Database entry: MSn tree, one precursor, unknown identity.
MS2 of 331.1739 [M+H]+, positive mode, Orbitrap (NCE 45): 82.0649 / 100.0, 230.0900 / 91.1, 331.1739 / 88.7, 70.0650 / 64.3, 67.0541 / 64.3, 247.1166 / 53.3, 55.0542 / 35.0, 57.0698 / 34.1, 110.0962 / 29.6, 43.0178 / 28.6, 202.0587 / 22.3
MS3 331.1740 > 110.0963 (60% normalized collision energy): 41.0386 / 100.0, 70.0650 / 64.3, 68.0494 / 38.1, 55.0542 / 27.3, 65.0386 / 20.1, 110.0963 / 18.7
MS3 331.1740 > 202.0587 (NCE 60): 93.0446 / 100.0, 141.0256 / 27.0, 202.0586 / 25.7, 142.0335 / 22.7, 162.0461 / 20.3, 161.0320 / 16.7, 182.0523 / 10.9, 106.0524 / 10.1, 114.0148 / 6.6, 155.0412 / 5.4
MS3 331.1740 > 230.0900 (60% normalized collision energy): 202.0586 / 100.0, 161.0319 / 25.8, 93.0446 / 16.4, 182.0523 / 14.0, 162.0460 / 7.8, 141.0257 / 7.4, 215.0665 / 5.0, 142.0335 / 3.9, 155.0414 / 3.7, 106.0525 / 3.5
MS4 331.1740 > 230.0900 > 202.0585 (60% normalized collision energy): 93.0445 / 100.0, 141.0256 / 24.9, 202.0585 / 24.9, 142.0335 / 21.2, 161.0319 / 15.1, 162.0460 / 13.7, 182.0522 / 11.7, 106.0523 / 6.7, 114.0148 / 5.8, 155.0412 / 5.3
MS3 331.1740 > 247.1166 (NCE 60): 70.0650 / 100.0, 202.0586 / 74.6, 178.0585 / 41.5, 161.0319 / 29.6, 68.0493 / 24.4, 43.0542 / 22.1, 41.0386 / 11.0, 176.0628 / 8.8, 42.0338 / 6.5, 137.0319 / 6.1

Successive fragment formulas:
C15H22F3N4O+ -(C8H10F3N3O)-> C7H12N+
C15H22F3N4O+ -(C7H15NO)-> C8H7F3N3+
C15H22F3N4O+ -(C5H11NO)-> C10H11F3N3+ -(C2H4)-> C8H7F3N3+
C15H22F3N4O+ -(C5H8O)-> C10H14F3N4+
- Anyone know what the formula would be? C15H21F3N4O
- Assigned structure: C1CN(C2CCOCC2)CC1Nc1cc(C(F)(F)F)nc(C)n1
- Identified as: 2-methyl-N-[1-(oxan-4-yl)pyrrolidin-3-yl]-6-(trifluoromethyl)pyrimidin-4-amine
